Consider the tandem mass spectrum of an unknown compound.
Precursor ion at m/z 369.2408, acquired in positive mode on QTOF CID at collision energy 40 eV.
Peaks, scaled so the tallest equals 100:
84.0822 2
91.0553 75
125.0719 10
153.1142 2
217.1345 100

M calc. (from [M+H]+): 369.2408 - 1.0073 = 368.2335 Da
Formula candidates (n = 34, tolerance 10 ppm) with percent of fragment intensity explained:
C17H29FN6O2 -0.2 ppm, 100%
C18H33N4O2P -1.6 ppm, 100%
C20H28N6O +2.9 ppm, 100%
Tied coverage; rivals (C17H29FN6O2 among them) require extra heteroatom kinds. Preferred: C20H28N6O, +2.9 ppm, RDBE 10.
Fragment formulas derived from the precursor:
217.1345 C13H17N2O+, loss of C7H12N4
125.0719 C6H9N2O+, loss of C14H20N4
91.0553 C7H7+, loss of C13H22N6O; benzyl/tropylium
The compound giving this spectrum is N-[(1-benzylpyrrolidin-3-yl)methyl]-3-(1H-1,2,4-triazol-1-yl)piperidine-1-carboxamide, C20H28N6O, SMILES O=C(NCC1CCN(Cc2ccccc2)C1)N1CCCC(n2cncn2)C1.
Note: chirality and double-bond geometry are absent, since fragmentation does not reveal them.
